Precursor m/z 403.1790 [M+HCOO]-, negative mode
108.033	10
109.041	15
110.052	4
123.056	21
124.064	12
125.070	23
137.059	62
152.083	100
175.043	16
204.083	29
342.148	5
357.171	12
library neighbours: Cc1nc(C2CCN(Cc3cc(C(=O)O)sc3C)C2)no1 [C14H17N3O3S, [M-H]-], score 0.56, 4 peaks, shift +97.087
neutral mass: 358.1805
formula: C19H23FN4O2
neutral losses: CH2O2 (formic acid from the adduct) to 357.171
groups: urea; benzene ring; pyrazole; aryl fluoride
smiles: Cn1nc(O)c2c1CN(C(=O)NCC1(Cc3ccc(F)cc3)CC1)CC2
instrument: Bruker timsTOF Pro 2
collision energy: 40 eV
ccs: 195.9
